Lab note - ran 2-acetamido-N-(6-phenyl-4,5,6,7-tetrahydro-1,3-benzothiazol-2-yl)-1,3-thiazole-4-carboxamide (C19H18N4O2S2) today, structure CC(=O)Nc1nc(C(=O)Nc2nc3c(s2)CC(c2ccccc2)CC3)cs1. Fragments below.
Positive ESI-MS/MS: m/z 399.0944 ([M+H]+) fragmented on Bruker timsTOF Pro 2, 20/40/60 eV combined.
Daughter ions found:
mz,intensity
99.0017,8
126.9967,84
169.0073,71
231.0953,7
339.0729,5
357.0847,7
381.0841,6
399.0959,100
